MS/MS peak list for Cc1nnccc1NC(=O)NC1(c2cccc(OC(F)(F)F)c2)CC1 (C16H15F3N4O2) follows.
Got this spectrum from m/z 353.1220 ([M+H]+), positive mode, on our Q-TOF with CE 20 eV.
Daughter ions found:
ABUNDANT, above 30% of base peak at m/z 110.072	353.123 [C16H16F3N4O2+].
LESS ABUNDANT, 5-30% at m/z 136.051	218.079 [C10H11F3NO+].
